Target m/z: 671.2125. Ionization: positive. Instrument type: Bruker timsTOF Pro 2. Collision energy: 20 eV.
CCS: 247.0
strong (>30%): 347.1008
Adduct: [2M+Na]+
Formula: C18H16N2O4
Precursor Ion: C36H32N4NaO8+
